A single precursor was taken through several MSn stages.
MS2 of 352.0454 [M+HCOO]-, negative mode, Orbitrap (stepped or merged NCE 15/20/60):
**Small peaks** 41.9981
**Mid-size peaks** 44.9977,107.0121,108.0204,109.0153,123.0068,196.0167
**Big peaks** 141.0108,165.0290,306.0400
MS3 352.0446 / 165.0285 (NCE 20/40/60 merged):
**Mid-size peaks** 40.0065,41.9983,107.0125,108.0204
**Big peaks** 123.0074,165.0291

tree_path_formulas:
C13H11ClN5O5-, minus C8H8ClO3 gives C5H3N5O2-
Formula: C12H10ClN5O3
Smiles: Cc1cc(Cl)ccc1OCc1nc(-c2nonc2N)no1
Name: 4-{5-[(4-chloro-2-methylphenoxy)methyl]-1,2,4-oxadiazol-3-yl}-1,2,5-oxadiazol-3-amine
